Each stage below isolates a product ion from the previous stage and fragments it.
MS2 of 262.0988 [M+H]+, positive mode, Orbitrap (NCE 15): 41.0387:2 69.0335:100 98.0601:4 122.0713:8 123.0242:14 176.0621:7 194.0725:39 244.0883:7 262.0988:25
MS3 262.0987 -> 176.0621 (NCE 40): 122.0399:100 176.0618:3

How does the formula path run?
C13H13FN3O2+ -(C4H6O2)-> C9H7FN3+
FORMULA	C13H12FN3O2
SMILES	O=C(NCc1noc(-c2ccc(F)cc2)n1)C1CC1
NAME	N-{[5-(4-fluorophenyl)-1,2,4-oxadiazol-3-yl]methyl}cyclopropanecarboxamide
